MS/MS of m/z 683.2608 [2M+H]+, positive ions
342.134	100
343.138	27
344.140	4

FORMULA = C19H19NO5
FRAGMENTS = 342.134 C19H20NO5+
INSTRUMENT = Bruker timsTOF Pro 2
COLLISION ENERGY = 20 eV
CCS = 255.2
